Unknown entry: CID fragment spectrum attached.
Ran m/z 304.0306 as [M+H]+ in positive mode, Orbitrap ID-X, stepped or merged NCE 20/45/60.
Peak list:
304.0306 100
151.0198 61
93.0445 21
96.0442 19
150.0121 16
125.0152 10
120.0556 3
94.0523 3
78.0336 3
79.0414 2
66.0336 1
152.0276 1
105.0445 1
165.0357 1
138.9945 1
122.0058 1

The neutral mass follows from [M+H]+ as 304.0306 - 1.0073 = 303.0233 Da.
Mass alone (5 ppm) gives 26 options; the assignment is C14H10ClN3OS, error 0.0 ppm, RDBE 11.
Annotated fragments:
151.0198 C6H5N3S+, loss of C8H6ClO
150.0121 C6H4N3S+, loss of C8H7ClO
125.0152 C7H6Cl+, loss of C7H5N3OS; chlorobenzyl
120.0556 C6H6N3+, loss of C8H5ClOS
Substructures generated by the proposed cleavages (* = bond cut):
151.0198 *Sc1nnc2ccccn12
150.0121 *Sc1nnc2ccccn12
120.0556 *c1nnc2ccccn12
Output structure O=C(CSc1nnc2ccccn12)c1ccc(Cl)cc1, formula C14H10ClN3OS.
